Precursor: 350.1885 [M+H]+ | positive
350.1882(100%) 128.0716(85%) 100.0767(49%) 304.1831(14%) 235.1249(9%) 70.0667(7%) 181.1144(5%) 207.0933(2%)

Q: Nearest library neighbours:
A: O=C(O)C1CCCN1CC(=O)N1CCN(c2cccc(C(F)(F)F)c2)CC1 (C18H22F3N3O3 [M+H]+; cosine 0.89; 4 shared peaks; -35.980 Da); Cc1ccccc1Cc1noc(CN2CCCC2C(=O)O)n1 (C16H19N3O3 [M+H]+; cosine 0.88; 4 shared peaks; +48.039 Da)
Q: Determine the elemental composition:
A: C18H24FN3O3
Q: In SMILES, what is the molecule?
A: O=C(O)C1CCCN1CCC(=O)N1CCN(c2ccc(F)cc2)CC1
Q: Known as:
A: 1-{3-[4-(4-fluorophenyl)piperazin-1-yl]-3-oxopropyl}pyrrolidine-2-carboxylic acid
Q: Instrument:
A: Bruker timsTOF Pro 2
Q: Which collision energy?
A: stepped 20/40/60 eV
